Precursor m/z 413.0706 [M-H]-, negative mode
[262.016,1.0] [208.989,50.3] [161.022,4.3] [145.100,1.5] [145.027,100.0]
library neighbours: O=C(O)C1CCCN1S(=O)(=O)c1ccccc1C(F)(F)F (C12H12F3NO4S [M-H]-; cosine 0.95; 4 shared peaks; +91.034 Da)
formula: C17H14F4N4O2S
fragments: 208.989 C7H4F3O2S-, 145.027 C7H4F3-
groups: sulfonamide; benzene ring; trifluoromethyl; aryl fluoride
smiles: Cc1c(NS(=O)(=O)c2cccc(C(F)(F)F)c2)nnn1Cc1ccccc1F
name: N-{1-[(2-fluorophenyl)methyl]-5-methyl-1H-1,2,3-triazol-4-yl}-3-(trifluoromethyl)benzene-1-sulfonamide
instrument: Bruker timsTOF Pro 2
collision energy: 40 eV
ccs: 188.8
